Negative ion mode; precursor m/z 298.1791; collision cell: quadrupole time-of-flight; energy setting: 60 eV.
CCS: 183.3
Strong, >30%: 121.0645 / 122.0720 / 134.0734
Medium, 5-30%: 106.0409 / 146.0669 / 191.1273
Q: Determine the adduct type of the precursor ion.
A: [M-H]-
Q: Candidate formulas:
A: C15H21N7 (+1.8 ppm), C12H22FN7O (-2.0 ppm), C9H23F2N7O2 (-5.9 ppm); 15 CHNOPSFCl formulas within 10 ppm
Q: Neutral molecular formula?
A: C15H21N7
Q: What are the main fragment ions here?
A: 134.0734 C7H8N3-; 122.0720 C6H8N3-; 121.0645 C6H7N3-
Q: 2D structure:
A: Cc1cc(N2CCCC(c3n[nH]c(C4CC4)n3)C2)nc(N)n1
Q: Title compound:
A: 4-[3-(5-cyclopropyl-1H-1,2,4-triazol-3-yl)piperidin-1-yl]-6-methylpyrimidin-2-amine
